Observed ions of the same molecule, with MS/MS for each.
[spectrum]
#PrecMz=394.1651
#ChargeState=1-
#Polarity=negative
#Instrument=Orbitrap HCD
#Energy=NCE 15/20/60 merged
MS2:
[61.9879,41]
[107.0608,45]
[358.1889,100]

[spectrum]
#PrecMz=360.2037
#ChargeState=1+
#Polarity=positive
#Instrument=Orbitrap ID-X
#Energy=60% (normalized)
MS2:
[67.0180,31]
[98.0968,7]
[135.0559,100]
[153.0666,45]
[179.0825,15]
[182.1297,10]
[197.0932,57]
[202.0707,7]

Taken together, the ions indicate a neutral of 359.1957 from 394.1651 as [M+Cl]-; 359.1964 from 360.2037 as [M+H]+.
Formula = C18H25N5O3
Fragments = from the [M+Cl]- precursor, 358.1889 C18H24N5O3-, 107.0608 C6H7N2-
Smiles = Cc1noc(C2(C)CCN(C(=O)c3n[nH]c4c3CC(C)OC4C)CC2)n1
